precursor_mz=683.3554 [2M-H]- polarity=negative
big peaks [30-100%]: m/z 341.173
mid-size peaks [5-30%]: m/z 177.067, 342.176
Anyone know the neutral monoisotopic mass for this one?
342.1804
Which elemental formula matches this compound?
C17H22N6O2
Compound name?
2,6-dimethyl-5-{3-oxo-3-[4-(pyrimidin-2-yl)piperazin-1-yl]propyl}-3,4-dihydropyrimidin-4-one
Structure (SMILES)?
Cc1nc(C)c(CCC(=O)N2CCN(c3ncccn3)CC2)c(=O)[nH]1
Which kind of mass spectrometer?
Bruker timsTOF Pro 2
Collision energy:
40 eV
Collision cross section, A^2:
256.2
